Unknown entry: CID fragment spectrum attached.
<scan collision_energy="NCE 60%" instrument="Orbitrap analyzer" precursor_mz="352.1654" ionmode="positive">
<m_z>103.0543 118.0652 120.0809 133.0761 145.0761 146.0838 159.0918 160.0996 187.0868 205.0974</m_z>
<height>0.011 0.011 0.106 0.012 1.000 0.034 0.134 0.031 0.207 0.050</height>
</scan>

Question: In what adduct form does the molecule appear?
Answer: [M+H]+
Question: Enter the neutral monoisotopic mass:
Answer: 351.1583
Question: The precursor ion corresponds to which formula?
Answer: C20H22N3O3+
Question: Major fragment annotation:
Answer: 187.0868 C11H11N2O+; 159.0918 C10H11N2+; 146.0838 C9H10N2+; 145.0761 C9H9N2+; 120.0809 C8H10N+
Question: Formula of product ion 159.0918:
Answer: C10H11N2+
Question: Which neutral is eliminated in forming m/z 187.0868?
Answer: C9H11NO2
Question: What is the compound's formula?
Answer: C20H21N3O3
Question: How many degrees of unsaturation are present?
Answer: 12
Question: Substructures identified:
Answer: carboxylic acid; amide; benzene ring; imidazole
Question: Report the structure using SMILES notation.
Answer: Cn1cnc2cc(CCC(=O)NC(Cc3ccccc3)C(=O)O)ccc21
